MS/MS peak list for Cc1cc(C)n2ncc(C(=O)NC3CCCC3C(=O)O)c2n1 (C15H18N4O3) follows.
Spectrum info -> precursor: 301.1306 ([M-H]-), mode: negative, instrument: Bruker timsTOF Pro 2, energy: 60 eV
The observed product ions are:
65.015 31
89.015 11
90.009 33
92.025 5
103.042 17
105.045 4
106.040 11
116.024 6
116.050 9
118.067 6
128.073 13
131.051 7
146.072 100
171.067 40
189.079 29
